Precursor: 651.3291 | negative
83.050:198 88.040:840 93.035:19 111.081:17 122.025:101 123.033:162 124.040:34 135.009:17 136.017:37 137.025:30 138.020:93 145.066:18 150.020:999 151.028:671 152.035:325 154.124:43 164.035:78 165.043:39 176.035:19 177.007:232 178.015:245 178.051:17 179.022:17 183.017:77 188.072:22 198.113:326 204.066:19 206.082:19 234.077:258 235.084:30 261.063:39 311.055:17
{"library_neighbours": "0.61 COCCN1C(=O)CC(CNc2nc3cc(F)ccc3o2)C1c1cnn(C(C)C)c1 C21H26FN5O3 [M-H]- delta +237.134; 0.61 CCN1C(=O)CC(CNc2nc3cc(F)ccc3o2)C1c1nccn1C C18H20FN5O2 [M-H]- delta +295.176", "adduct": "[M-H]-", "formula": "C36H48N2O9", "precursor_ion": "C36H47N2O9-", "fragments": "198.113 C10H16NO3-; 154.124 C9H16NO-; 136.017 C7H4O3-; 124.040 C6H6NO2-; 123.033 C6H5NO2-; 122.025 C6H4NO2-; 88.040 C3H6NO2-; 83.050 C5H7O-", "class": "Organic acids and derivatives > Carboxylic acids and derivatives", "smiles": "COC1C=CC=CC=CCC(OC(=O)C(C)NC(=O)C2CCCCC2)C(C)C(O)C(C)=CCCC2=C(O)C(=O)C=C(NC(=O)C1)C2=O", "name": "Hydroxymycotrienin A", "instrument": "Orbitrap ID-X", "collision_energy": "60% (normalized)"}
